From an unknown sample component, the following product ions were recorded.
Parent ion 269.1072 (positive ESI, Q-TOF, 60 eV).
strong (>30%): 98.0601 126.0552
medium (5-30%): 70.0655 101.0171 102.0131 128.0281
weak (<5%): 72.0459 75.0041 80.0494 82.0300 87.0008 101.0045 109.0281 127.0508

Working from [M+H]+: M = 269.1072 - 1.0073 = 268.0999 Da.
21 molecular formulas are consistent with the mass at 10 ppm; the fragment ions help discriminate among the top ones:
C11H16N4O2S +2.0 ppm, 99%
C8H17FN4O3S -2.3 ppm, 98%
C9H18FN2O4P +4.1 ppm, 98%
C8H14F2N4O4 +6.0 ppm, 99%
C13H14F2N2O2 -9.0 ppm, 100%
C11H16N4O2S and C13H14F2N2O2 tie on the fragments. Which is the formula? C11H16N4O2S (+2.0 ppm, RDBE 6).
My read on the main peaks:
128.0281 C4H6N3S+, loss of C7H11NO2
126.0552 C6H8NO2+, loss of C5H9N3S
102.0131 C2H4N3S+, loss of C9H13NO2
98.0601 C5H8NO+, loss of C6H9N3OS
70.0655 C4H8N+, loss of C7H9N3O2S; pyrrolinium (proline/pyrrolidine immonium)
Substructure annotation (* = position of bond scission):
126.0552 *CCN1C(=O)CCC1=O
102.0131 *Sc1nncn1*
Solution: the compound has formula C11H16N4O2S and SMILES CC(C)n1cnnc1SCCN1C(=O)CCC1=O.
